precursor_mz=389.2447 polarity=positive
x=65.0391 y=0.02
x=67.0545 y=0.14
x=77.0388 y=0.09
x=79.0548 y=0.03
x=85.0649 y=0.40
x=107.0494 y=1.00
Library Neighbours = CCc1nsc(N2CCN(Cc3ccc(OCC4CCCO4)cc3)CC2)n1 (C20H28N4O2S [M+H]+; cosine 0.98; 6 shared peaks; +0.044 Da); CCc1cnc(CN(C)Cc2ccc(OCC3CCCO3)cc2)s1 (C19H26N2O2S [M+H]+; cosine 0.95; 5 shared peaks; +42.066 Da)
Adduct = [M+H]+
Neutral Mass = 388.2362
Formula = C22H32N2O4
Diagnostic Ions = 107.0494 = hydroxybenzyl, 77.0388 = phenyl
Smiles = O=C(C1CCCCN1Cc1ccc(OCC2CCCO2)cc1)N1CCOCC1
Instrument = Bruker timsTOF Pro 2
Collision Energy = 60 eV
Ccs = 200.5
